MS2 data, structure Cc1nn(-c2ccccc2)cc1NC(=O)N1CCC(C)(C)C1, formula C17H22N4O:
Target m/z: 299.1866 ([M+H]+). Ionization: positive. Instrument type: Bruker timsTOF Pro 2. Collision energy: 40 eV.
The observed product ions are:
200.083 999
157.077 324
130.066 137
172.088 100
100.113 84
131.062 81
182.072 68
145.077 57
183.056 48
173.071 47
97.041 43
93.058 39
104.050 39
155.061 37
92.050 30
128.050 30
83.087 28
156.068 27
117.058 25
116.050 25
Ion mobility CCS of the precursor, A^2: 182.1
